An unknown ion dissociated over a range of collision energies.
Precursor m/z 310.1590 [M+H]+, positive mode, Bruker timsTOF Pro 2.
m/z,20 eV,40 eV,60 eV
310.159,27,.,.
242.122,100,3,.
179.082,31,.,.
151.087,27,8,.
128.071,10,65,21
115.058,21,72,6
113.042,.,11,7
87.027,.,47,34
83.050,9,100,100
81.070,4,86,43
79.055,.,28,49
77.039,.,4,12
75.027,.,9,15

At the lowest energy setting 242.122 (C12H20NO2S+) is the base peak; at the highest, 83.050 (C5H7O+) is.
Question: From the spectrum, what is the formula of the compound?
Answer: C15H23N3O2S
Question: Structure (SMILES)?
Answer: CCSC1(CNC(=O)C2OCCC2Cn2cccn2)CC1
